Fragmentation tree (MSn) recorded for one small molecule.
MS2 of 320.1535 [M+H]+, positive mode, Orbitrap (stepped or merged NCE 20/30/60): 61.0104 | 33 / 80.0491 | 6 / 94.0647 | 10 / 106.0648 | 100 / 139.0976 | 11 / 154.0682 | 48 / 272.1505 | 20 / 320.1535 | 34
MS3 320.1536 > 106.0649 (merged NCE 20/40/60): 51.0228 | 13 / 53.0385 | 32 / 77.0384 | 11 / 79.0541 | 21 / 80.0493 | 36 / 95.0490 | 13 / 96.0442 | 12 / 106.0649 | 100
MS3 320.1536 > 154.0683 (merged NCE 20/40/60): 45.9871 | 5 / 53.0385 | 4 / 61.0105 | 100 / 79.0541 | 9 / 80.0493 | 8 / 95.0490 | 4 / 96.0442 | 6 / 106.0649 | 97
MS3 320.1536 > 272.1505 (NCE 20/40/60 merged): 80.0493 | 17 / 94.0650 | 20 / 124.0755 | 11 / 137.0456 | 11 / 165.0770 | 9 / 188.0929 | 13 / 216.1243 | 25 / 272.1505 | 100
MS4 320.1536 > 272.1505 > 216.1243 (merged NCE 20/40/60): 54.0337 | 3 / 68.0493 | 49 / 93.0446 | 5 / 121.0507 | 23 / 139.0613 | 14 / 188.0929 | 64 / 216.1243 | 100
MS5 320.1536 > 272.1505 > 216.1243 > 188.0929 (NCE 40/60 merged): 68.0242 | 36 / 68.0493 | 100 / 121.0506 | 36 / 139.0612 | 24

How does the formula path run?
C15H22N5OS+ -(C8H14N4OS)-> C7H8N+
C15H22N5OS+ -(C7H10N4O)-> C8H12NS+
C15H22N5OS+ -(CH4S)-> C14H18N5O+ -(C3H4O)-> C11H14N5+ -(C2H4)-> C9H10N5+
State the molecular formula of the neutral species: C15H21N5OS. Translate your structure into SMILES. CSCCC(C(=O)Nc1n[nH]c(C2CCC2)n1)n1cccc1.
